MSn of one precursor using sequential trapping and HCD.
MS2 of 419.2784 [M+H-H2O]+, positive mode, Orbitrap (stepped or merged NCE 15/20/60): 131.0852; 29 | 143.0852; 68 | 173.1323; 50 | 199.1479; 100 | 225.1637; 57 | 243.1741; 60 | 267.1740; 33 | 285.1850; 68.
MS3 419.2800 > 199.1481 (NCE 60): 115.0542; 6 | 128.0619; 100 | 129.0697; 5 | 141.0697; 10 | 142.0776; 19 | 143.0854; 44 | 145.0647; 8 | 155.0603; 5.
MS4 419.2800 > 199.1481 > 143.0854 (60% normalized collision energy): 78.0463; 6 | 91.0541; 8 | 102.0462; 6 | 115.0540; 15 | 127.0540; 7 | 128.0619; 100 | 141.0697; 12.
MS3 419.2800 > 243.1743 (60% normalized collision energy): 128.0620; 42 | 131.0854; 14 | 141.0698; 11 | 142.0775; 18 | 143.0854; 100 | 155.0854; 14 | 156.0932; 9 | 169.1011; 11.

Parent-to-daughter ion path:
C25H39O5+ -(C10H20O5)-> C15H19+ -(C4H8)-> C11H11+
C25H39O5+ -(C8H16O4)-> C17H23O+
- So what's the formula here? C25H40O6
- Write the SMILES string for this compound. CC1C=C2C=CC(C)C(CCC(O)CC(O)CC(=O)O)C2C(OC(=O)C(C)(C)CC)C1
- State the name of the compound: Simvastatin acid
